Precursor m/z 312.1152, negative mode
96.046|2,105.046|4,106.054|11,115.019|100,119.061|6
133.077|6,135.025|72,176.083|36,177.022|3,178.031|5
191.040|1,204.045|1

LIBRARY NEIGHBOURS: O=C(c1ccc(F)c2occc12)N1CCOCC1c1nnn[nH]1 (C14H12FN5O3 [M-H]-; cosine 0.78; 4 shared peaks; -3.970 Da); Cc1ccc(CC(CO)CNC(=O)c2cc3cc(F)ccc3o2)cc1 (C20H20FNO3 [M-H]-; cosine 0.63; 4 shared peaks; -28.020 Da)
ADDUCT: [M-H]-
FORMULA: C17H16FN3O2
FRAGMENTS: 176.083 C9H10N3O-; 135.025 C8H4FO-; 133.077 C8H9N2-; 115.019 C8H3O-; 106.054 C6H6N2-
SMILES: O=C(c1ccc(F)c2occc12)N1CCCCC1c1cn[nH]c1
INSTRUMENT: Bruker timsTOF Pro 2
COLLISION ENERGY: 40 eV
CCS: 170.9
